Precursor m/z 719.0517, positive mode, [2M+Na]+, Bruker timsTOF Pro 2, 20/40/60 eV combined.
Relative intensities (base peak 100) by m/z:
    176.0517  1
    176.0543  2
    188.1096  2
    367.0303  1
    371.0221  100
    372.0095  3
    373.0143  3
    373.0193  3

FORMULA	C12H11F3N4OS2
